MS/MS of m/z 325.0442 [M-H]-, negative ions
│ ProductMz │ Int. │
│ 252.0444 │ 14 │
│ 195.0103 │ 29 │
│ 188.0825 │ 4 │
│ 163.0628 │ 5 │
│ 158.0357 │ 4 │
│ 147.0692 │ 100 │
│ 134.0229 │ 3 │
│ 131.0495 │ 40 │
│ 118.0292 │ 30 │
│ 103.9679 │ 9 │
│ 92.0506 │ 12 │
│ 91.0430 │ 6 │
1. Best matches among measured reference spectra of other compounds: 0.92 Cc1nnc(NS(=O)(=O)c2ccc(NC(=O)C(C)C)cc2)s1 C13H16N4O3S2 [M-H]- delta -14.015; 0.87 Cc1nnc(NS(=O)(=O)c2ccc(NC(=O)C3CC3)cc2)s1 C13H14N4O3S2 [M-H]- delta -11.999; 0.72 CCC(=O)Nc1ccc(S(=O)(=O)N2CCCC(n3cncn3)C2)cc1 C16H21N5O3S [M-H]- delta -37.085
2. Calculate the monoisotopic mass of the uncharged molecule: 326.0507
3. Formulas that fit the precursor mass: C12H14N4O3S2 (+2.3 ppm), C12H8F6N2O2 (+7.6 ppm), C7H18ClF2N4O2PS (-9.2 ppm), C10H19ClF3O2PS (+9.4 ppm); 106 CHNOPSFCl formulas within 10 ppm
4. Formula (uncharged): C12H14N4O3S2
5. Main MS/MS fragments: 131.0495 C9H7O-; 118.0292 C7H4NO-; 92.0506 C6H6N-; 91.0430 C6H5N-
6. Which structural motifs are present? amide; sulfonamide; benzene ring
7. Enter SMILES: CCC(=O)Nc1ccc(S(=O)(=O)Nc2nnc(C)s2)cc1
8. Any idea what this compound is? N-{4-[(5-methyl-1,3,4-thiadiazol-2-yl)sulfamoyl]phenyl}propanamide
9. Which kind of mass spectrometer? Bruker timsTOF Pro 2
10. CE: 60 eV
11. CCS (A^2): 176.4
